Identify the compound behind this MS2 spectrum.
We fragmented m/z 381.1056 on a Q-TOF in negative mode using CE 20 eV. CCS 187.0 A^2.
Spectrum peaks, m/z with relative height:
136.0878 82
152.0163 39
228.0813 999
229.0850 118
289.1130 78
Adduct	[M-H]-
Formula	C16H22N4O3S2
Smiles	CCn1cc(C2CS(=O)(=O)CCN2C(=O)NCCc2ccsc2)cn1
